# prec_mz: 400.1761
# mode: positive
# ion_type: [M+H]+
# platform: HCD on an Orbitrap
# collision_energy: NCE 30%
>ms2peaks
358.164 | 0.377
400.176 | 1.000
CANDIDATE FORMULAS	C10H23ClF5N9 (+0.8 ppm), C22H25NO6 (+1.6 ppm), C12H23F6N5O3 (-4.2 ppm), C17H34ClNO3S2 (+4.9 ppm); 48 CHNOPSFCl formulas within 5 ppm
FORMULA	C22H25NO6
RDBE	11
CLASS	Hydrocarbon derivatives / Tropones
NP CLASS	Alkaloids; Tyrosine alkaloids
SMILES	CC(=O)NC1CCc2cc(OC)c(OC)c(OC)c2-c2ccc(OC)c(=O)cc21
NAME	colchicine
MAIN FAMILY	Colchicaceae
